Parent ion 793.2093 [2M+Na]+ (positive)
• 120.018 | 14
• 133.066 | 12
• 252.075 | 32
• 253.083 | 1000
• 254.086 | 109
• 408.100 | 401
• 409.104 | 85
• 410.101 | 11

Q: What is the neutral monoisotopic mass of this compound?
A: 385.1096
Q: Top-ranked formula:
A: C19H19N3O4S
Q: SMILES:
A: Cc1ccc(S(=O)(=O)n2nc(OC(=O)c3cccc(C)c3C)cc2N)cc1
Q: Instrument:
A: Bruker timsTOF Pro 2
Q: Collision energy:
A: 60 eV
Q: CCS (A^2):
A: 279.9
